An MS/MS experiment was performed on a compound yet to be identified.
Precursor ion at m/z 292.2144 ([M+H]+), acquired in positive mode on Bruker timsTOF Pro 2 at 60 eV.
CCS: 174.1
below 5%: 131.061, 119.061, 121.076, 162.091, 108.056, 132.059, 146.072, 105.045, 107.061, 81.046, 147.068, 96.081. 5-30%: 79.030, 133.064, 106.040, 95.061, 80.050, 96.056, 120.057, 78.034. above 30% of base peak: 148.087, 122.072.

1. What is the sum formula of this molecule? C15H25N5O
2. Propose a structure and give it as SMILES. CC(C(=O)NC(C)(C)C)N1CCN(c2ncccn2)CC1
3. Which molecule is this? N-tert-butyl-2-[4-(pyrimidin-2-yl)piperazin-1-yl]propanamide
